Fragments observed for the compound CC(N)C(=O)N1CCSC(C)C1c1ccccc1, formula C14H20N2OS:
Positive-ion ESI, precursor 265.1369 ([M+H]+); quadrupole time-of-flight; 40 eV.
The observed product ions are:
strong (>30%): 149.043 104.017
medium (5-30%): 72.045 134.020 105.070 116.062 117.070 147.061 115.054 91.054
weak (<5%): 76.022 134.015 119.086
